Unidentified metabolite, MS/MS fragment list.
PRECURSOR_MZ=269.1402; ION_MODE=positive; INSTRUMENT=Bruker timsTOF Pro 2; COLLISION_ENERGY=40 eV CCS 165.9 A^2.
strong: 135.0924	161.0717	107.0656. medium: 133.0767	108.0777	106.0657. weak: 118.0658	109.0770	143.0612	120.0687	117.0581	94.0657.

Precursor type [M+H]+; M(neutral) = 269.1402 - 1.0073 = 268.1329 Da.
The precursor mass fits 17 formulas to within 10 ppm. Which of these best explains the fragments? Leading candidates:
C15H16N4O +1.9 ppm, 80%
C12H17FN4O2 -2.4 ppm, 81%
C13H21N2O2P -4.3 ppm, 79%
Tied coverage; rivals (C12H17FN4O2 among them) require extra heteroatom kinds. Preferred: C15H16N4O, +1.9 ppm, RDBE 10.
Sub-formulas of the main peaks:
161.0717 C9H9N2O+, loss of C6H8N2
143.0612 C9H7N2+, loss of C6H10N2O
135.0924 C8H11N2+, loss of C7H6N2O
133.0767 C8H9N2+, loss of C7H8N2O
118.0658 C8H8N+, loss of C7H9N3O
109.0770 C6H9N2+, loss of C9H8N2O
106.0657 C7H8N+, loss of C8H9N3O
Identification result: 1-{6-methyl-1H,2H,3H-pyrrolo[3,2-b]pyridin-1-yl}-2-(pyrazin-2-yl)propan-1-one (C15H16N4O) with SMILES Cc1cnc2c(c1)N(C(=O)C(C)c1cnccn1)CC2.
